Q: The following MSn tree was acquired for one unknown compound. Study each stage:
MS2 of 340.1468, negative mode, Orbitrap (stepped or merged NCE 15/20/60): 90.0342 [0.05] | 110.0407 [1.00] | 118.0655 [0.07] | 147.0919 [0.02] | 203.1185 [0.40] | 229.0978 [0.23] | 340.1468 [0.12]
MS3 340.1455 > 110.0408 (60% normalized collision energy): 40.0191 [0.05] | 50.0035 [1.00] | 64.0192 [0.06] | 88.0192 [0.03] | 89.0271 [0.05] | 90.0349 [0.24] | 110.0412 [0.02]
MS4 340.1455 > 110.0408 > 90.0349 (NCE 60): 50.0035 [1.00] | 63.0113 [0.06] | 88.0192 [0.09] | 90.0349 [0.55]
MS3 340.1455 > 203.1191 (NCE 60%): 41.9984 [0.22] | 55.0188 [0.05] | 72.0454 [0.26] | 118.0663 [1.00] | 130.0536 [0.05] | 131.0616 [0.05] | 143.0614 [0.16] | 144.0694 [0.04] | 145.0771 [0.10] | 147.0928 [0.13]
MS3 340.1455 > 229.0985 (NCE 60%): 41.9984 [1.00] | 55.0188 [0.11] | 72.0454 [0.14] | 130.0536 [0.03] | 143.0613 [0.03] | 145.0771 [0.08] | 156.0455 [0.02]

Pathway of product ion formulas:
C19H19FN3O2- -(C13H14N2O2)-> C6H5FN- -(FH)-> C6H4N-
C19H19FN3O2- -(C7H4FNO)-> C12H15N2O-
C19H19FN3O2- -(C6H6FN)-> C13H13N2O2-
- Name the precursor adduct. [M-H]-
- What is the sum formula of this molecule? C19H20FN3O2
- Tentative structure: CCC(=O)N1CCc2ccc(NC(=O)Nc3ccccc3F)cc2C1
